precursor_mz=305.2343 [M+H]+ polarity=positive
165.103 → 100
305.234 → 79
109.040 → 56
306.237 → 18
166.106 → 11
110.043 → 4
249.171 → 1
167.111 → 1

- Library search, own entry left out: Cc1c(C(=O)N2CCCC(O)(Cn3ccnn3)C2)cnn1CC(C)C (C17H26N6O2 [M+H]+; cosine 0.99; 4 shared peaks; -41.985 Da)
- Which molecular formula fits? C17H28N4O
- Major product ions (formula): 165.103 C9H13N2O+, 109.040 C5H5N2O+
- Identify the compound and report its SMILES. Cc1c(C(=O)N2CCN3CCCCC3C2)cnn1C(C)(C)C
- Which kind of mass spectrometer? Bruker timsTOF Pro 2
- CE: 20 eV
- CCS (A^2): 181.7
